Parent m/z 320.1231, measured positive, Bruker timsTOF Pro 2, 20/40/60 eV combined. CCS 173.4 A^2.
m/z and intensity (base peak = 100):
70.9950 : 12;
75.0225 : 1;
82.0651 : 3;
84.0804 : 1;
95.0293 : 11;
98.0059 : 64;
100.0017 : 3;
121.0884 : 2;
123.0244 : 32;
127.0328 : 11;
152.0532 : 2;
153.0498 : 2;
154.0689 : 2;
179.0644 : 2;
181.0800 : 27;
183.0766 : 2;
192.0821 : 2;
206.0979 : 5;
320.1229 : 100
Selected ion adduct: [M+H]+. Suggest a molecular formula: C16H18FN3OS. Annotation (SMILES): O=C(NC1CCN(Cc2cscn2)CC1)c1ccc(F)cc1.
